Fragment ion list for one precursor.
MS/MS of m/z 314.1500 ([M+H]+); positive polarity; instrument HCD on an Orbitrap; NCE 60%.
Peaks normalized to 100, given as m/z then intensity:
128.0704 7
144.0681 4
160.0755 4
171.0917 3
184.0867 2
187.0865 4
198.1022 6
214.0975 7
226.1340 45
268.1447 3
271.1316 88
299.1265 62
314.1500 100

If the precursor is [M+H]+, then M = 314.1500 - 1.0073 = 313.1427 Da.
Within 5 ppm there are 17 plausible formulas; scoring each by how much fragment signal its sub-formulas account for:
C8H21FN7O3P -0.1 ppm, 100%
C17H19N3O3 +0.3 ppm, 100%
C11H20N7O2P +3.6 ppm, 98%
Parsimony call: C17H19N3O3 (+0.3 ppm, RDBE 10) beats C8H21FN7O3P, which covers the fragments equally but needs more heteroatom kinds.
Peak-by-peak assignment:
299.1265 C16H17N3O3+, loss of a methyl radical (CH3)
268.1447 C16H18N3O+, loss of formic acid (or H2O + CO) (CH2O2)
226.1340 C14H16N3+, loss of C3H4O3
214.0975 C12H12N3O+, loss of C5H8O2
198.1022 C12H12N3+, loss of C5H8O3
187.0865 C11H11N2O+, loss of C6H9NO2
144.0681 C9H8N2+, loss of C8H12NO3
128.0704 C6H10NO2+, loss of C11H10N2O
Parts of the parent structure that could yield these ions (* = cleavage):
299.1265 *Oc1ccc(-c2cc(N3CCCC(C(=O)O)C3)ncn2)cc1
268.1447 *C1CCCN(c2cc(-c3ccc(OC)cc3)ncn2)C1
187.0865 *c1cc(-c2ccc(OC)cc2)ncn1
128.0704 *N1CCCC(C(=O)O)C1
Solution: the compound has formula C17H19N3O3 and SMILES COc1ccc(-c2cc(N3CCCC(C(=O)O)C3)ncn2)cc1.
